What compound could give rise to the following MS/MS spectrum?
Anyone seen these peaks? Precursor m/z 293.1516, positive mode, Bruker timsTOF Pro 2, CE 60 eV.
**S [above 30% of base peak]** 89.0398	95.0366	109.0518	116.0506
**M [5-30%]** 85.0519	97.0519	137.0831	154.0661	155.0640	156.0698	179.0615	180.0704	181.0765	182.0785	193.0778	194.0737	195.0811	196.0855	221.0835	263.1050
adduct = [M+H]+
formula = C16H16N6
name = N-{5-propyl-[1,2,4]triazolo[1,5-a]pyrimidin-7-yl}-1H-indol-5-amine
smiles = CCCc1cc(Nc2ccc3[nH]ccc3c2)n2ncnc2n1
